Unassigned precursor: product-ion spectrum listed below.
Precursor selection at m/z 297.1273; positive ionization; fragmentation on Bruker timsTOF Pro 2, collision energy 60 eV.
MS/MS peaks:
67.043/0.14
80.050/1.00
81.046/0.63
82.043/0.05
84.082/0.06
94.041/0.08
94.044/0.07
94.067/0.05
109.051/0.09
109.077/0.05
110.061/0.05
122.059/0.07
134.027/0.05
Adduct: [M+H-CH3OH]+
Formula: C15H24N2O4S
Smiles: C1CC1S(=O)(=O)N1CCC(NCc2ccc(COC)o2)CC1
